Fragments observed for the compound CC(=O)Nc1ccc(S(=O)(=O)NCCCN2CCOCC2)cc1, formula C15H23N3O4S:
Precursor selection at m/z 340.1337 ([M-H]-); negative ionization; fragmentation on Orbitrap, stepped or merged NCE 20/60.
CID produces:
strong (>30%): 340.1335 [C15H22N3O4S-] 133.0529 [C8H7NO-]
medium (5-30%): 149.0478 134.0608 [C8H8NO-] 122.0244 92.0502 [C6H6N-] 63.9620 [O2S-]
weak (<5%): 149.0712 134.0244 94.0294 64.9699 [HO2S-]
